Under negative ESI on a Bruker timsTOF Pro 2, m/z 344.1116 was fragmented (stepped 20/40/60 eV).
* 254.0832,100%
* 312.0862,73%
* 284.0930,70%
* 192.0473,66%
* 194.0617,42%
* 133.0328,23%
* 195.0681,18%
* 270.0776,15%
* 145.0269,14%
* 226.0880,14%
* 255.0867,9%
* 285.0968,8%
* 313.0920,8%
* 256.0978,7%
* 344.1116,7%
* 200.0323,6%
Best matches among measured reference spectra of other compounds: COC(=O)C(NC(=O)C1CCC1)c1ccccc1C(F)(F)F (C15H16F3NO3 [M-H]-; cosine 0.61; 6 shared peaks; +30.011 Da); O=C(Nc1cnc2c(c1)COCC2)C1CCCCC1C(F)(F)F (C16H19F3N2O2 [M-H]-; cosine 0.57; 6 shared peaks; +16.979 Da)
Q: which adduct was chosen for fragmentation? [M-H]-
Which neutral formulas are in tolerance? C16H18F3NO4 (+0.2 ppm), C14H20F5NOS (+0.9 ppm), C9H18F3N7O2S (-1.7 ppm), C14H20FN3O4S (+8.8 ppm), C11H25Cl2N5OS (+9.2 ppm); 68 CHNOPSFCl formulas within 10 ppm
What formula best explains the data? C16H18F3NO4
Q: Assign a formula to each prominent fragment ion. 312.0862 C15H13F3NO3-; 284.0930 C16H14NO4-; 256.0978 C15H14NO3-; 200.0323 C9H5F3NO-; 145.0269 C7H4F3-
Translate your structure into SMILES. COC(=O)C(NC(=O)C1CCOCC1)c1ccccc1C(F)(F)F
